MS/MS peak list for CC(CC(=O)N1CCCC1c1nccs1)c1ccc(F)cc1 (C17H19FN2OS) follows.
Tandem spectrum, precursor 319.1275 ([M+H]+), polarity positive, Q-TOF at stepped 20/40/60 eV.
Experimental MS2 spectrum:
# > 30 %
155.0643 [C7H11N2S+] 319.1282 [C17H20FN2OS+] 123.0609 [C8H8F+] 86.0064 [C3H4NS+] 138.0376 [C7H8NS+] 70.0658 [C4H8N+] 103.0546 [C8H7+]
# 5–30 %
123.0141 [C6H5NS+] 77.0392 109.0452 [C7H6F+]
# ≤ 5 %
136.0219 [C7H6NS+] 126.0376 [C6H8NS+]
